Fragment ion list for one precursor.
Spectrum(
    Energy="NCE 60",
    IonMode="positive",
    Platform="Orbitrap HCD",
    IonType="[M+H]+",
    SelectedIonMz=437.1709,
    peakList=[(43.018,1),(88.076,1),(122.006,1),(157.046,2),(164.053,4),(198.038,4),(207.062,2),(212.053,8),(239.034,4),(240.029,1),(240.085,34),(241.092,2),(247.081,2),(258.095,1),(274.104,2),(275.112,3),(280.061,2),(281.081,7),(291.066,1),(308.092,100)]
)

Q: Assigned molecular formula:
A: C22H26F2N2O3S
Q: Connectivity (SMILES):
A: CC(=O)Nc1sc2c(c1C(c1ccc(OC(F)F)cc1)N1CCOCC1)CCCC2
